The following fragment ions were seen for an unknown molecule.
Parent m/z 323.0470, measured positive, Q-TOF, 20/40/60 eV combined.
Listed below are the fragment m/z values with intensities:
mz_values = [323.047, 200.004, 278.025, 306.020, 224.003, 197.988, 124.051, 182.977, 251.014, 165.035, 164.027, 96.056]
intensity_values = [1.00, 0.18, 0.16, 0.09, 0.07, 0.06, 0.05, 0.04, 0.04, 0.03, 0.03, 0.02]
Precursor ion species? [M+H]+. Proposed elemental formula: C14H12Cl2N4O. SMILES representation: NC(=O)c1cncc(N2CCc3c(Cl)cc(Cl)cc3C2)n1.
